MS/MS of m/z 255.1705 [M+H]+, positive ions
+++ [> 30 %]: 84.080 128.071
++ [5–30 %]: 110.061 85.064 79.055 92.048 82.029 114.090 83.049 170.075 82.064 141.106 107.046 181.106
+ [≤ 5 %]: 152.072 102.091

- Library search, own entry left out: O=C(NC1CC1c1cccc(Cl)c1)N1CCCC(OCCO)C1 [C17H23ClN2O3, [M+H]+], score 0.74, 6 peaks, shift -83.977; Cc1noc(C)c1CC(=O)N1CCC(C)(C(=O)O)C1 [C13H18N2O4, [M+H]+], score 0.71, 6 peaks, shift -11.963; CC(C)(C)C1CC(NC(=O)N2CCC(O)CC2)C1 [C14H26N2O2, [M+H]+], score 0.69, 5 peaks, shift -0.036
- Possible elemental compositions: C13H22N2O3 (+0.7 ppm), C11H24F2N2S (+1.6 ppm), C8H23ClN6O (+4.1 ppm), C7H23N6O2P (+4.8 ppm), C13H22F4 (-10.0 ppm); 8 CHNOPSFCl formulas within 10 ppm
- what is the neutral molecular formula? C13H22N2O3
- Does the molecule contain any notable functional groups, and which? amide; piperidine
- What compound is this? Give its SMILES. CNC(=O)CC(=O)N1CCCC(OCC2CC2)C1
- MS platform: Bruker timsTOF Pro 2
- Which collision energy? 40 eV
- Collision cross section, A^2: 158.6
